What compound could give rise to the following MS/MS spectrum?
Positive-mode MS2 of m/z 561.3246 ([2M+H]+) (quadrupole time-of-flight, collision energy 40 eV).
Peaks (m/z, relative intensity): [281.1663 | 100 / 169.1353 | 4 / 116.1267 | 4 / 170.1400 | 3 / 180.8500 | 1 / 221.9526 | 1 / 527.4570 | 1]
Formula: C15H21FN2O2. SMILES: CNCC1CCN(C(=O)CCOc2ccccc2F)C1. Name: 3-(2-fluorophenoxy)-1-{3-[(methylamino)methyl]pyrrolidin-1-yl}propan-1-one.
